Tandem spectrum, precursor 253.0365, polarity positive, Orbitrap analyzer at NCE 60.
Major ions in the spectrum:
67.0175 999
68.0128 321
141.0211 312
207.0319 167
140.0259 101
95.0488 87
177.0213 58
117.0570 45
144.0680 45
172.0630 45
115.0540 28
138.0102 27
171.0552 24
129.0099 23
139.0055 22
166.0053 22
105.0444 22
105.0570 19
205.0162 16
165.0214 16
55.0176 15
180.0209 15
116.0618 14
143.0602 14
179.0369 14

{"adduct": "[M+H]+", "formula": "C11H9ClN2O3", "smiles": "O=C(O)CC1=NN(c2cccc(Cl)c2)C(=O)C1"}
